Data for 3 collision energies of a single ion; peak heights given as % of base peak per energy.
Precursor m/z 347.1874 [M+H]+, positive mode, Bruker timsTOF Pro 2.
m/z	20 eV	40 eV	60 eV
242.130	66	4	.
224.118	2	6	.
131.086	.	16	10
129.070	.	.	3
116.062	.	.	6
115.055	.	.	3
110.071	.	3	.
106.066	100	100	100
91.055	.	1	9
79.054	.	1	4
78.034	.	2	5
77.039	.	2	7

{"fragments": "242.130 C14H16N3O+; 131.086 C10H11+; 106.066 C7H8N+", "formula": "C21H22N4O", "smiles": "Cc1cccc(C2(C(=O)Nc3ccn(CCc4ccncc4)n3)CC2)c1"}
